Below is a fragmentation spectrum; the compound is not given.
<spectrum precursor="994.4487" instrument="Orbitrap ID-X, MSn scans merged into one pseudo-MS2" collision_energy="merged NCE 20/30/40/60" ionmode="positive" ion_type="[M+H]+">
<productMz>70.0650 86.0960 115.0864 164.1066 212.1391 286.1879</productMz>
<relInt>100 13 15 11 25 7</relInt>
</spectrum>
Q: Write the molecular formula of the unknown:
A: C43H67N11O12S2
Q: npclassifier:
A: Amino acids and Peptides / Oligopeptides
Q: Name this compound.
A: Atosiban
Q: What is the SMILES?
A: CCOc1ccc(CC2NC(=O)CCSSCC(C(=O)N3CCCC3C(=O)NC(CCCN)C(=O)NCC(N)=O)NC(=O)C(CC(N)=O)NC(=O)C(C(C)O)NC(=O)C(C(C)CC)NC2=O)cc1
Q: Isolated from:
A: Taiwanofungus camphoratus
